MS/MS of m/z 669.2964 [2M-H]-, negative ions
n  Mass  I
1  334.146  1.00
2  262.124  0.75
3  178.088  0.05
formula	C21H21NO3
fragments	334.146 C21H20NO3-; 262.124 C18H16NO-; 178.088 C10H12NO2-
groups	carboxylic acid; amide; benzene ring
smiles	O=C(O)CCN(Cc1ccccc1)C(=O)C1C2Cc3ccccc3C21
instrument	Bruker timsTOF Pro 2
collision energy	stepped 20/40/60 eV
ccs	259.5
